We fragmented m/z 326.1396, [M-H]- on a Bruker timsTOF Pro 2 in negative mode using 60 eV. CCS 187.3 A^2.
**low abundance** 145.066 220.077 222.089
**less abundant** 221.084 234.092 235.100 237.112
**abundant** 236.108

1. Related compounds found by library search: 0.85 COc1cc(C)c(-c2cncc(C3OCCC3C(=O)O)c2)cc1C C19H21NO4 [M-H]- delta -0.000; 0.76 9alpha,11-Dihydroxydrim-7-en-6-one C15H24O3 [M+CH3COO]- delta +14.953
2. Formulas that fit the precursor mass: C19H21NO4 (-0.6 ppm), C16H22FNO5 (-4.0 ppm), C9H22FN7O3S (-6.1 ppm); 39 CHNOPSFCl formulas within 10 ppm
3. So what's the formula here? C19H21NO4
4. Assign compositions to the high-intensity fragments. 236.108 C16H14NO-; 234.092 C16H12NO-; 220.077 C15H10NO-
5. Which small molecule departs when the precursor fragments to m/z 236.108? C3H6O3
6. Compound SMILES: COc1cc(C)c(-c2cncc(C3OCCC3C(=O)O)c2)c(C)c1
7. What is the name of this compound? rac-(2R,3R)-2-[5-(4-methoxy-2,6-dimethylphenyl)pyridin-3-yl]oxolane-3-carboxylic acid
